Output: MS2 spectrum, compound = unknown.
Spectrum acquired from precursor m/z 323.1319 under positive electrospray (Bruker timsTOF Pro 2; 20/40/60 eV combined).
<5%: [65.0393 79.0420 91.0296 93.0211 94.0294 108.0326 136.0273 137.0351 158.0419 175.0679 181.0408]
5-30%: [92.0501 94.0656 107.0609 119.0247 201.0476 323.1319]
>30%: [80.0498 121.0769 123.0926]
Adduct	[M+H]+
Precursor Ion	C15H17F2N4O2+
Formula	C15H16F2N4O2
Groups	urea; pyridine
Smiles	CN(Cc1ccncc1)C(=O)Nc1cccc(OCC(F)F)n1
